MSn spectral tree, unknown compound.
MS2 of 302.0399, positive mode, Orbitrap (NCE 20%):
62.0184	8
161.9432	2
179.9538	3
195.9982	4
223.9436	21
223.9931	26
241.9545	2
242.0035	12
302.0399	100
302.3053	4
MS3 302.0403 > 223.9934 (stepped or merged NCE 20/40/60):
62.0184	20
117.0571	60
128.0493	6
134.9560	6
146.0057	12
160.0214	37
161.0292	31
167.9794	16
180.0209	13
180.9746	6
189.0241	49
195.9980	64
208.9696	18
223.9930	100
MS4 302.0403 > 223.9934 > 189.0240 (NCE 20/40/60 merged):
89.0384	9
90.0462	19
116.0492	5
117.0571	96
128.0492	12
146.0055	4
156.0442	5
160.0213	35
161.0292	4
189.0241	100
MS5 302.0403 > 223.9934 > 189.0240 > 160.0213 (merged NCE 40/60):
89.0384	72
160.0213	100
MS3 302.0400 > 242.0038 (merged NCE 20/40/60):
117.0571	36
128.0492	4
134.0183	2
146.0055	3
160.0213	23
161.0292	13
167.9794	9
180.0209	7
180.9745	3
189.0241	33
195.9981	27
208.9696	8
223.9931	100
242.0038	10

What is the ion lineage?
C16H13ClNOS+ -(C6H6)-> C10H7ClNOS+ -(Cl)-> C10H7NOS+ -(CHO)-> C9H6NS+
Q: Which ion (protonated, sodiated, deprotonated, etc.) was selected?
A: [M+H]+
Q: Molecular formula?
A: C16H12ClNOS
Q: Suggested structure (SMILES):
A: Cn1c(=O)c(Sc2ccccc2)c(Cl)c2ccccc21
